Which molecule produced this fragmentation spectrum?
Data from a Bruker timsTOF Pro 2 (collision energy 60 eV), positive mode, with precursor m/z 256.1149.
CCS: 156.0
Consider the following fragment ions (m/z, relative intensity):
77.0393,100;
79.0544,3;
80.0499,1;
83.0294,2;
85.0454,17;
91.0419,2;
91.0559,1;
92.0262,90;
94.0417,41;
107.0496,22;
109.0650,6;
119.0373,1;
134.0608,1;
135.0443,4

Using [M+H]+, the arithmetic 256.1149 - 1.0073 gives 255.1076 Da for M.
formula_candidates=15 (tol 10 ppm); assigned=C13H15F2NO2; error=+2.1 ppm; rdbe=6
Major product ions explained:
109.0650 C7H9O+, loss of C6H7F2NO
107.0496 C7H7O+, loss of C6H9F2NO
94.0417 C6H6O+, loss of C7H10F2NO
92.0262 C6H4O+, loss of C7H12F2NO
85.0454 C5H6F+, loss of C8H10FNO2
Cleaved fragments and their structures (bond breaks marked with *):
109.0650 *c1cccc(OC)c1
107.0496 *c1cccc(OC)c1
94.0417 *Oc1cccc(*)c1
92.0262 *Oc1cccc(*)c1
The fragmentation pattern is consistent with COc1cccc(C(=O)NCC2CC(F)(F)C2)c1, formula C13H15F2NO2.
